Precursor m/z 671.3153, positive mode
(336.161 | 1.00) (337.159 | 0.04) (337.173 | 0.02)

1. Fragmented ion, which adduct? [2M+H]+
2. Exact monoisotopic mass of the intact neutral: 335.1533
3. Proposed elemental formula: C18H22FNO4
4. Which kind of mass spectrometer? Bruker timsTOF Pro 2
5. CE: 20 eV
6. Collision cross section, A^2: 247.8
